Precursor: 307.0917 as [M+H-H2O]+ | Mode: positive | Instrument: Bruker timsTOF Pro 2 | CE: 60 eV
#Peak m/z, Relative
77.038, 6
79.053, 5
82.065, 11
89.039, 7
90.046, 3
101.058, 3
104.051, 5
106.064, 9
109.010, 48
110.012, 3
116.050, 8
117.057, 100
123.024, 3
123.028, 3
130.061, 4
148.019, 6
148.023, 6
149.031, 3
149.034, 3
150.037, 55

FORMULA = C15H17FN2O3S
SMILES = O=C(CN1C(=O)CSc2ccccc21)N1CC(F)CC1CO
